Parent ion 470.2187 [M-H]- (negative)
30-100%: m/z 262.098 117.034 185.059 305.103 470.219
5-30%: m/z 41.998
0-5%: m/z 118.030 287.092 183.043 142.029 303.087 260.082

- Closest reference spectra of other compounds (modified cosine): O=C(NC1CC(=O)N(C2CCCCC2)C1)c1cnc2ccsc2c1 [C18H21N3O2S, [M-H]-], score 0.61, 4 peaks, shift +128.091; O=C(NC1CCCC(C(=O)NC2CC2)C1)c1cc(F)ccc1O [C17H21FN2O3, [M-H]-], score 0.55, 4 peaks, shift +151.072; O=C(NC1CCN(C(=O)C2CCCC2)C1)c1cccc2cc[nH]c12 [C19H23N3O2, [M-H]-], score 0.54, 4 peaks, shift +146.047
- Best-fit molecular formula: C27H29N5O3
- Assign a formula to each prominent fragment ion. 262.098 C16H12N3O-; 185.059 C10H7N3O-; 117.034 C8H5O-
- Product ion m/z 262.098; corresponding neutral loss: C11H16N2O2
- What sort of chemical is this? Benzenoids > Benzene and substituted derivatives > Diphenylethers
- Groups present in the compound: amide, benzene ring, piperidine, pyrazole
- What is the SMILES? c1ccc(Oc2ccc(-c3nn4c(c3C(N)=O)NCCC4C3CCN(C(=O)C=C)CC3)cc2)cc1
- What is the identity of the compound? Zanubrutinib
- Which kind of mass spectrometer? Orbitrap ID-X, MSn scans merged into one pseudo-MS2
- CE: stepped or merged NCE 20/40/45/60
